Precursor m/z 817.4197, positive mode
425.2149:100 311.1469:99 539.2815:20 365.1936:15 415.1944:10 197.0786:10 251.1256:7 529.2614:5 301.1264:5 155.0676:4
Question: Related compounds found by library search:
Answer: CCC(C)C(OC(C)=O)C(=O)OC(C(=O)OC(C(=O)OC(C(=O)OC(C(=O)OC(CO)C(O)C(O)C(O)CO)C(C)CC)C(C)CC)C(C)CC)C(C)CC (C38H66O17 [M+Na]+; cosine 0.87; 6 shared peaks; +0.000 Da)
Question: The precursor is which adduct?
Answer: [M+Na]+
Question: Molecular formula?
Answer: C38H66O17
Question: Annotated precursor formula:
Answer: C38H66NaO17+
Question: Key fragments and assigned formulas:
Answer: 539.2815 C26H44NaO10+; 425.2149 C20H34NaO8+; 415.1944 C18H32NaO9+; 365.1936 C18H30NaO6+; 311.1469 C14H24NaO6+
Question: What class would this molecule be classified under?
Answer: Hexacarboxylic acids and derivatives
Question: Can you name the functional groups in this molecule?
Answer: ester, alcohol
Question: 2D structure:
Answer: CCC(C)C(OC(C)=O)C(=O)OC(C(=O)OC(C(=O)OC(C(=O)OC(C(=O)OCC(O)C(O)C(O)C(O)CO)C(C)CC)C(C)CC)C(C)CC)C(C)CC
Question: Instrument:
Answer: Orbitrap ID-X
Question: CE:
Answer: 45% (normalized)
